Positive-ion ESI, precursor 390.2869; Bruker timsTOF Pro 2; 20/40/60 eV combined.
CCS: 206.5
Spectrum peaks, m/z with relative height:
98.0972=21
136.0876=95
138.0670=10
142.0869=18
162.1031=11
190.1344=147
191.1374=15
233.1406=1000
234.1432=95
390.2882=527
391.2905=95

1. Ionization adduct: [M+H]+
2. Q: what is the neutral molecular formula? C21H35N5O2
3. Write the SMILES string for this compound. CCCOC1CCCN(C(=O)NC2CCN(c3cc(C)nc(C)n3)CC2)CC1
